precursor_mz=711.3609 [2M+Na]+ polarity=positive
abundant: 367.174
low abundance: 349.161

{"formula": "C18H24N4O3", "fragments": "367.174 C18H24N4NaO3+", "instrument": "Bruker timsTOF Pro 2", "collision_energy": "60 eV", "ccs": "260.0"}
